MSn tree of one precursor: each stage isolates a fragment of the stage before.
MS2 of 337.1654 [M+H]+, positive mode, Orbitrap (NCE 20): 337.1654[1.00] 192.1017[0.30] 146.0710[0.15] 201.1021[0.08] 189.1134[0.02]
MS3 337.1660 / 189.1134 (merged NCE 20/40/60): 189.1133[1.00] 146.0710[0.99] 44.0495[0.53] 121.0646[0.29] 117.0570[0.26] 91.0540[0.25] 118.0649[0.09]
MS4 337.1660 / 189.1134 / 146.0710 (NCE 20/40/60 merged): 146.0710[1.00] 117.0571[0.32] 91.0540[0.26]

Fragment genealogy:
C19H21N4O2+, minus C9H8O2 gives C10H13N4+, minus C2H5N gives C8H8N3+
What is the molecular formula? C19H20N4O2. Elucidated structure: Cc1ccccc1OCC(=O)NCCn1ccc(-c2ccccn2)n1.
